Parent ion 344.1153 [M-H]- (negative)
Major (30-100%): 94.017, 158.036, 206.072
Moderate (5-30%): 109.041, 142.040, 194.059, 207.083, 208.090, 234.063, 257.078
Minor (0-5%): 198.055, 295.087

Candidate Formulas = C19H15N5O2 (0.0 ppm), C9H21FN5O6P (+3.6 ppm), C13H25F2NO3S2 (-5.3 ppm); 62 CHNOPSFCl formulas within 10 ppm
Formula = C19H15N5O2
Fragments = 295.087 C18H9N5-; 208.090 C13H10N3-; 206.072 C13H8N3-; 158.036 C8H4N3O-; 142.040 C8H4N3-; 109.041 C5H5N2O-
Smiles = COc1cc(C(=O)Nc2nc3ccccc3n2-c2ccccc2)ncn1
Instrument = Bruker timsTOF Pro 2
Collision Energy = 60 eV
Ccs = 185.6
